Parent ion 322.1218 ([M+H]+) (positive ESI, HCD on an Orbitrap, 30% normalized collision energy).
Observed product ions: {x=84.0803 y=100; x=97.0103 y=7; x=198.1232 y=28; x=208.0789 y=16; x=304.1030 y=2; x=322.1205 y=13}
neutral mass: 321.1147
precursor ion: C15H20N3O3S+
fragments: 208.0789 C11H14NOS+, 198.1232 C9H16N3O2+, 97.0103 C5H5S+, 84.0803 C5H10N+
formula: C15H19N3O3S
rdbe: 8
smiles: Cc1noc(COC2CCCN(C(=O)Cc3ccsc3)C2)n1
